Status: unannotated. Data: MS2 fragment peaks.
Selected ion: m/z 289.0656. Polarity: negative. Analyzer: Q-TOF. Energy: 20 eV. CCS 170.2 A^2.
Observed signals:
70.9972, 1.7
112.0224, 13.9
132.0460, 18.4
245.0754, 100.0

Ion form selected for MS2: [M-H]-. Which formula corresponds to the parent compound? C14H14N2O3S. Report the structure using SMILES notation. Cc1nc(C)c(C(=O)Nc2cccc(CC(=O)O)c2)s1.
